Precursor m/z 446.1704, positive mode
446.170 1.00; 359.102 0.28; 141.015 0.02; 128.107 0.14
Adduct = [M+H]+
Formula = C23H25F2N3O2S
Groups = amide, tertiary amine, benzene ring, morpholine, thiazole, aryl fluoride
Smiles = Cc1ccc(C)c2sc(N(CCCN3CCOCC3)C(=O)c3ccc(F)cc3F)nc12
Instrument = Orbitrap ID-X
Collision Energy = NCE 20
